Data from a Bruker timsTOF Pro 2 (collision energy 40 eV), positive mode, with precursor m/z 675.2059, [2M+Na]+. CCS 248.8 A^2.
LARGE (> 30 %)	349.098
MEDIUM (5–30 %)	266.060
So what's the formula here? C15H16F2N2O4.
